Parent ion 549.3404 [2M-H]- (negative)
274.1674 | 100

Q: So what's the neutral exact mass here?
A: 275.1746
Q: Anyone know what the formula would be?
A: C14H21N5O
Q: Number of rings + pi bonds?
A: 7
Q: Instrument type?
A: Bruker timsTOF Pro 2
Q: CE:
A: 40 eV
Q: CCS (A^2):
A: 240.3
